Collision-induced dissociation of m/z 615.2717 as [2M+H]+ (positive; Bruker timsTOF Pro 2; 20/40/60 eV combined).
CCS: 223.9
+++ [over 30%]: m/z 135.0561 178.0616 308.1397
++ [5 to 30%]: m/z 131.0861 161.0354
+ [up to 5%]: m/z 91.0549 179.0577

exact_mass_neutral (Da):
307.1321
Molecular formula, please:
C18H17N3O2
Fragmentation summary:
308.1397 C18H18N3O2+; 178.0616 C8H8N3O2+; 161.0354 C8H5N2O2+; 135.0561 C7H7N2O+; 131.0861 C10H11+
Which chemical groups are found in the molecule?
amide, benzene ring, imidazole
Structure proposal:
CC1(NC(=O)c2ccc3[nH]c(=O)[nH]c3c2)Cc2ccccc2C1
